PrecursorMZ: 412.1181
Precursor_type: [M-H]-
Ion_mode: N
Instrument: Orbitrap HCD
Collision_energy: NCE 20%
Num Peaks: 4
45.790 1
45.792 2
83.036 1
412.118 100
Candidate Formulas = C20H20ClN5O3 (-0.2 ppm), C18H21F6NOS (+1.4 ppm), C13H26ClF2NO9 (-2.5 ppm); 87 CHNOPSFCl formulas within 5 ppm
Formula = C20H20ClN5O3
Smiles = CC(c1ccccc1Cl)N1CCN(c2cc3nc[nH]c(=O)c3cc2[N+](=O)[O-])CC1
